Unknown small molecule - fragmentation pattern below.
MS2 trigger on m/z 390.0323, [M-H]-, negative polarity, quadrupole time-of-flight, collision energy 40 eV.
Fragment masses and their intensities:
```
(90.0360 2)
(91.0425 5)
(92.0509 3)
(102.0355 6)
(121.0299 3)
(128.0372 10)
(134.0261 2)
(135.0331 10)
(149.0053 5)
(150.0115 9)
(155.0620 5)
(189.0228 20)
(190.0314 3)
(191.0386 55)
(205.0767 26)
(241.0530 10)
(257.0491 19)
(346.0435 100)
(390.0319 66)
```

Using [M-H]-, the arithmetic 390.0323 + 1.0073 gives 391.0396 Da for M.
formula_candidates=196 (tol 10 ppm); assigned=C17H14ClN3O4S; error=+0.6 ppm; rdbe=12
Which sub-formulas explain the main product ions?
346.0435 C16H13ClN3O2S-, loss of carbon dioxide (CO2)
155.0620 C10H7N2-, loss of C7H6ClNO4S
102.0355 C7H4N-, loss of C10H9ClN2O4S
91.0425 C6H5N-, loss of C11H8ClN2O4S
Answer: C17H14ClN3O4S, Cc1c(S(=O)(=O)Nc2ccc(C(=O)O)cc2)cnn1-c1ccccc1Cl
Isomers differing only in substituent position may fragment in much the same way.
